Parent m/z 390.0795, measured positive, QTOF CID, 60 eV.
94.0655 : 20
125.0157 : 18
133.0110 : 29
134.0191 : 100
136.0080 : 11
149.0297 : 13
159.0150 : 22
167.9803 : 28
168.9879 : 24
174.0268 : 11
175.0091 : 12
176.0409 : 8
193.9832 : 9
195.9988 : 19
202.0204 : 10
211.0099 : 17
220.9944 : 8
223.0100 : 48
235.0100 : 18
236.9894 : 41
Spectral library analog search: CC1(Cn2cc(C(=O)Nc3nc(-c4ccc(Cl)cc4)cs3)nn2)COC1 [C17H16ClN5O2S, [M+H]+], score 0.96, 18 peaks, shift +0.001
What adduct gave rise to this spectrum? [M+H]+
Q: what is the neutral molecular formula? C17H16ClN5O2S
Give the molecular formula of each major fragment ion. 236.9894 C10H6ClN2OS+; 220.9944 C10H6ClN2S+; 211.0099 C9H8ClN2S+; 195.9988 C9H7ClNS+; 193.9832 C9H5ClNS+; 176.0409 C9H8N2S+; 159.0150 C9H5NS+; 125.0157 C7H6Cl+
What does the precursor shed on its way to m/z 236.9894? C7H11N3O
Compound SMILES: CC1(Cn2cc(C(=O)Nc3nc(-c4ccccc4Cl)cs3)nn2)COC1
